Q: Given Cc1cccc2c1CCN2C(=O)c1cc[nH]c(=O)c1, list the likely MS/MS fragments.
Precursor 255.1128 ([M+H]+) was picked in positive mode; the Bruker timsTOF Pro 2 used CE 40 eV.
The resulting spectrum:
77.026 <9>,
94.029 <20>,
95.037 <100>,
118.065 <11>,
122.025 <17>,
132.082 <50>,
133.089 <36>,
142.067 <10>
CCS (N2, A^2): 164.1
